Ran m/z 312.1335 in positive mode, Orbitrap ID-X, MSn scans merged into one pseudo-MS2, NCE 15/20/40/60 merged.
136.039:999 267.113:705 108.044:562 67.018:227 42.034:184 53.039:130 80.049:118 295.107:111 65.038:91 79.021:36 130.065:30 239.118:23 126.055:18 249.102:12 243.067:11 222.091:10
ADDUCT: [M+H]+
FORMULA: C17H17N3O3
NEUTRAL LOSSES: CH3NO (formamide (or NH3 + CO)) to 267.113
GROUPS: amide, benzene ring, pyridine
SMILES: Cc1cc(C(=O)N2Cc3ccccc3CC2C(N)=O)cc(=O)[nH]1
